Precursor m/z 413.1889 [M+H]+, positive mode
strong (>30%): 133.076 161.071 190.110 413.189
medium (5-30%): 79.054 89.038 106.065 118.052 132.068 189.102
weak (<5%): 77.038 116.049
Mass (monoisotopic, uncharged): 412.1821. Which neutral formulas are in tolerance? C23H28N2O3S (-1.1 ppm), C14H30FN6O3PS (-1.3 ppm), C10H27F3N8O4S (-2.9 ppm), C23H31ClF2S (+3.2 ppm), C12H25FN8O7 (-3.4 ppm); 62 CHNOPSFCl formulas within 5 ppm. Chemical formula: C23H28N2O3S. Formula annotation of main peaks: 190.110 C11H14N2O+; 161.071 C9H9N2O+; 133.076 C8H9N2+. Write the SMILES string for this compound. CCN1C(=O)CCc2cc(NS(=O)(=O)c3ccc(C4CCCCC4)cc3)ccc21. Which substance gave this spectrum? 4-CYCLOHEXYL-N-(1-ETHYL-2-OXO-1,2,3,4-TETRAHYDROQUINOLIN-6-YL)BENZENE-1-SULFONAMIDE. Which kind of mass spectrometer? Orbitrap ID-X, MSn scans merged into one pseudo-MS2. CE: merged NCE 20/40/60.
